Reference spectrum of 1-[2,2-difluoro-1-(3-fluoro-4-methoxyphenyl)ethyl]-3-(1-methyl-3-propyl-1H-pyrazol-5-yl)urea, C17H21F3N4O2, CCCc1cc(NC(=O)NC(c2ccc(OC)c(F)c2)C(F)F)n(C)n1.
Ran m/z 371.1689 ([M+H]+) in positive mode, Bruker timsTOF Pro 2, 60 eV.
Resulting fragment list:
81.0453/10; 96.0561/31 (C4H6N3+); 97.0634/11; 98.0717/69 (C4H8N3+); 110.0717/9 (C5H8N3+); 111.0796/42; 122.0353/11 (C5H4N3O+); 124.0510/100 (C5H6N3O+); 125.0956/4; 136.0508/4 (C6H6N3O+); 137.0589/22; 139.0561/13; 140.1190/56 (C7H14N3+); 166.0982/64
